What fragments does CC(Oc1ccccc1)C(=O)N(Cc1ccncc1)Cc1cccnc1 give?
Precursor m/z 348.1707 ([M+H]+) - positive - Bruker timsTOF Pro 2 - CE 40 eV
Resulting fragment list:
s, over 30%:
93.0573 / 163.0871 / 198.1032
m, 5 to 30%:
107.0731 / 106.0653 / 134.0842 / 107.0607 / 121.0738
Ion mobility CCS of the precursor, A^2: 181.0
